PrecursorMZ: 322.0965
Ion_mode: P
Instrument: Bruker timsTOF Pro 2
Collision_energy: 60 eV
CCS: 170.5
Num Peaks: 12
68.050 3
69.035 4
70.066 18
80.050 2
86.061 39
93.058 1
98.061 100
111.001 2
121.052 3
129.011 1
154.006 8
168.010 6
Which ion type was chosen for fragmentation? [M+H]+
Assigned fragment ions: 98.061 C5H8NO+; 86.061 C4H8NO+; 70.066 C4H8N+
Neutral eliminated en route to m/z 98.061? C10H9ClN2O2
Which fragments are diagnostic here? 70.066 = pyrrolinium (proline/pyrrolidine immonium)
Molecular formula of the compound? C15H16ClN3O3
Groups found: lactam, methoxy, benzene ring, aryl chloride
Elucidated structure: COc1c(Cl)cccc1-c1noc(CCN2CCCC2=O)n1
Substance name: 1-{2-[3-(3-chloro-2-methoxyphenyl)-1,2,4-oxadiazol-5-yl]ethyl}pyrrolidin-2-one
